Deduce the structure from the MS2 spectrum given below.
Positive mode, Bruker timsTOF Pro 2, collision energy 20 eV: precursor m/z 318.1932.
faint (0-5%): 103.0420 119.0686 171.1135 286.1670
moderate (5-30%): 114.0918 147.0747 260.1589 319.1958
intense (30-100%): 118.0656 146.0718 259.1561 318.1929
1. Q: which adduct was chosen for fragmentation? [M+H]+
2. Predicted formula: C16H23N5O2
3. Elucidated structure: CNC(=O)C1(COC)CCCN1Cc1ccc2c(c1)nnn2C
